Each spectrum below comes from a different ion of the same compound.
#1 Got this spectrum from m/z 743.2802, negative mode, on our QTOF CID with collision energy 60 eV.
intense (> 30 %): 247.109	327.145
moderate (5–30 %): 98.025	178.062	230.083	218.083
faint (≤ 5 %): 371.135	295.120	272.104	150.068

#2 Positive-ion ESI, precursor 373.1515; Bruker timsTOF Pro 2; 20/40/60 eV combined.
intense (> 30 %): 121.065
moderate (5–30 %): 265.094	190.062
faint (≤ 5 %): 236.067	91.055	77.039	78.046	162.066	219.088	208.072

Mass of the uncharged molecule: 372.1437 from 743.2802 as [2M-H]-; 372.1442 from 373.1515 as [M+H]+.
- What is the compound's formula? C18H20N4O5
- Peak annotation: from the [2M-H]- precursor, 247.109 C13H15N2O3-; 230.083 C13H12NO3-; 218.083 C12H12NO3-; 178.062 C8H8N3O2-; 98.025 C4H4NO2-
- Write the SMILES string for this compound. COc1ccc(CN2CC(C(=O)Nc3ccn(CC(=O)O)n3)CC2=O)cc1
